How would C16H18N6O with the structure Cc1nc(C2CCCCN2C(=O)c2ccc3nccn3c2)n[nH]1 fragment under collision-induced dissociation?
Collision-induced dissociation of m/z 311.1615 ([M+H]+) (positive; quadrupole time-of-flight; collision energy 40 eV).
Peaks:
117.045:21 119.061:36 137.083:7 145.040:100 147.056:77 150.103:5 162.067:5 165.114:36 185.059:11 200.118:4 212.081:6 215.129:4 228.113:14 240.113:20 242.130:11 311.162:37
CCS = 177.6
